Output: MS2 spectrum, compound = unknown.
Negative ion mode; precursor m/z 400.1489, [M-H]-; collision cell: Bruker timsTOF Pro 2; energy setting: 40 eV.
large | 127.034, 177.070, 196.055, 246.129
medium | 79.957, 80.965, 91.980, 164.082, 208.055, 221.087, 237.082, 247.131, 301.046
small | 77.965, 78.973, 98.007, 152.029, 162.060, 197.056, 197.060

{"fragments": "246.129 C10H20N3O2S-, 196.055 C8H10N3OS-, 177.070 C6H13N2O2S-", "formula": "C16H27N5O3S2", "groups": "amide, aniline nitrogen, sulfonamide, piperazine", "smiles": "CNc1snc(C)c1C(=O)N1CCN(S(=O)(=O)N2CCCCCC2)CC1", "name": "4-[4-(azepane-1-sulfonyl)piperazine-1-carbonyl]-N,3-dimethyl-1,2-thiazol-5-amine"}
